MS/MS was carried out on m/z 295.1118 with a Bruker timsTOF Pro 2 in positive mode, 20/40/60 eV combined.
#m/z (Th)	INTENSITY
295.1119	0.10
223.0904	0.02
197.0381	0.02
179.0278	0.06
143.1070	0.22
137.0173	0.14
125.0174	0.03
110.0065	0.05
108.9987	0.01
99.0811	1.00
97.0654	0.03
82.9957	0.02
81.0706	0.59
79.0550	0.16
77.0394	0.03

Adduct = [M+H]+
Formula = C14H18N2O3S
Groups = thiophene
Smiles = O(CC1CCCCO1)C(C)c1nc(-c2ccsc2)no1
